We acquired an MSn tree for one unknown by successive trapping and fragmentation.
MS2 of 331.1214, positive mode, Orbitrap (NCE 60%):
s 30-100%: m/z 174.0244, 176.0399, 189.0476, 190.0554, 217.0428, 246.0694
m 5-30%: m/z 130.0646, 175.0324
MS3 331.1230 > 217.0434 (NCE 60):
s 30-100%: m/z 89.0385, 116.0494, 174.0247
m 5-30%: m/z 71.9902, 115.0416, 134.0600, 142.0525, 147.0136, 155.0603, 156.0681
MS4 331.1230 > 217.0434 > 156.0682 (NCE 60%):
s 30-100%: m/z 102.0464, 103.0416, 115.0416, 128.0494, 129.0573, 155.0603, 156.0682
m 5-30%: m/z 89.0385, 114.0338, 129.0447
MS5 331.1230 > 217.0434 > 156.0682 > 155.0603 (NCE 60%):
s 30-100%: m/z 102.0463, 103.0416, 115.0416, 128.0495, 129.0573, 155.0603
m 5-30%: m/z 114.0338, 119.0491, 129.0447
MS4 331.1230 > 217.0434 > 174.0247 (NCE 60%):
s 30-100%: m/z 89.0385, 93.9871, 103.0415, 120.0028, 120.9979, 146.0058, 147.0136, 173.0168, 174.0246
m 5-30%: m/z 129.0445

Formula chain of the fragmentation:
C16H19N4O2S+ -(C5H10N2O)-> C11H9N2OS+ -(CHOS)-> C10H8N2+ -(H)-> C10H7N2+
C16H19N4O2S+ -(C5H10N2O)-> C11H9N2OS+ -(C2H3O)-> C9H6N2S+
Question: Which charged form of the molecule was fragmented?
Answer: [M+H]+
Question: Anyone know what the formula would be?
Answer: C16H18N4O2S
Question: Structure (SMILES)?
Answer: C=CCNC(=O)CNC(=O)c1cccc(-n2ccnc2SC)c1
